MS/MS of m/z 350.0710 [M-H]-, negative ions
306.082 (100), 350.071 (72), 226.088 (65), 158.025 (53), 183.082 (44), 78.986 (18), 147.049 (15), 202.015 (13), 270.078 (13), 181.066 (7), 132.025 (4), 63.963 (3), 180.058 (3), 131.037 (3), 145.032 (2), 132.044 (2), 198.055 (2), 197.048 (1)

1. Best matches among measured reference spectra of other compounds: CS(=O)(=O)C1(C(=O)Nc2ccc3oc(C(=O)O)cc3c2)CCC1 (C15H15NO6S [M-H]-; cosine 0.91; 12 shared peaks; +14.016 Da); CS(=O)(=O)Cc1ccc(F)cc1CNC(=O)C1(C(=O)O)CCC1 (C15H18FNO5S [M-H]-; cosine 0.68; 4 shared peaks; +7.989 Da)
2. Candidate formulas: C14H11F2N5O4 (+1.0 ppm), C16H17NO6S (+1.8 ppm), C17H10F5N3 (-3.5 ppm); 105 CHNOPSFCl formulas within 10 ppm
3. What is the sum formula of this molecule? C16H17NO6S
4. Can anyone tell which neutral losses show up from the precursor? CO2 (carbon dioxide) to 306.082
5. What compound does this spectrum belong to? 5-(1-methanesulfonylcyclopentaneamido)-1-benzofuran-2-carboxylic acid
6. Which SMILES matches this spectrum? c12ccc(NC(=O)C3(S(C)(=O)=O)CCCC3)cc1cc(C(=O)O)o2
7. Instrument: Bruker timsTOF Pro 2
8. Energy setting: stepped 20/40/60 eV
9. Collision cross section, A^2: 182.5
